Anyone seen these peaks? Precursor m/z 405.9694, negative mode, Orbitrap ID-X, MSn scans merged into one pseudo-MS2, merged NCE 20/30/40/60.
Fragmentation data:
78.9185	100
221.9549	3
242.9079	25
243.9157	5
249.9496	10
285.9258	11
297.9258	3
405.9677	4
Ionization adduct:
[M-H]-
Exact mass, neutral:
406.9771
What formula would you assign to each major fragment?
221.9549 C9H5BrNO-, 78.9185 Br-
Propose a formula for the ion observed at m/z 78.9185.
Br-
Hallmark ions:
78.9185 = bromide
Suggest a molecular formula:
C14H15BrClNO6
What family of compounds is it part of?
Organic oxygen compounds > Organooxygen compounds > Carbohydrates and carbohydrate conjugates
Proposed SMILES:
OCC1OC(Oc2c[nH]c3ccc(Br)c(Cl)c23)C(O)C(O)C1O
Name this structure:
X-Gal
